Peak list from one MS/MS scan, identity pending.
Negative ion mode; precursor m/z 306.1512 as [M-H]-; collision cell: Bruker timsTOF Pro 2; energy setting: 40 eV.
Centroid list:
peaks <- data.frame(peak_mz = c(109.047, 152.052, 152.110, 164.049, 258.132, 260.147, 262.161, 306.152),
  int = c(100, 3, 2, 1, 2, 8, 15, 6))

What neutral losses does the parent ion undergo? CO2 (carbon dioxide) to 262.161; CH2O2 (formic acid (or H2O + CO)) to 260.147
Empirical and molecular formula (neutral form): C17H22FNO3
SMILES: Cc1cc(C(=O)N2CCCC(C(C)(C)C(=O)O)C2)ccc1F
